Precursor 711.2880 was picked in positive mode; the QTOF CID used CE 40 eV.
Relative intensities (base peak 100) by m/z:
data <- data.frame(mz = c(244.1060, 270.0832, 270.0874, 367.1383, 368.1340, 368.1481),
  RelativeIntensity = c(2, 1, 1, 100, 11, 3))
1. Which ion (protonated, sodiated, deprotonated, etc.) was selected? [2M+Na]+
2. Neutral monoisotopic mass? 344.1485
3. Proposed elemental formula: C17H20N4O4
4. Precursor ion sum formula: C34H40N8NaO8+
5. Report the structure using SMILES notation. CC(=O)Nc1cccc(CNC(=O)CNC(=O)NCc2ccco2)c1
